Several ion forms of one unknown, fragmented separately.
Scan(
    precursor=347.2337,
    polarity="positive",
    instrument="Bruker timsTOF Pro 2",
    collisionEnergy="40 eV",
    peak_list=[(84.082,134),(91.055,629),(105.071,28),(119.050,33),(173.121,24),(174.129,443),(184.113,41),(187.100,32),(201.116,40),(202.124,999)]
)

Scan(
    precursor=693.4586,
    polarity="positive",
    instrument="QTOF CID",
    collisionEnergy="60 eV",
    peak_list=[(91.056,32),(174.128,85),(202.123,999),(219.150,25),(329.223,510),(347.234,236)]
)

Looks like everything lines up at 346.2264 from 347.2337 as [M+H]+, 346.2257 from 693.4586 as [2M+H]+ neutral.
1. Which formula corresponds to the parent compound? C20H30N2O3
2. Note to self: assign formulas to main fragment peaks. from the [M+H]+ precursor, 202.124 C13H16NO+, 184.113 C13H14N+, 174.129 C12H16N+, 91.055 C7H7+, 84.082 C5H10N+
3. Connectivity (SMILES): C1CC(O)(C(C)NCc2ccc(C(=O)N3CCCCC3)cc2)CCO1
4. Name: 4-[1-({[4-(piperidine-1-carbonyl)phenyl]methyl}amino)ethyl]oxan-4-ol
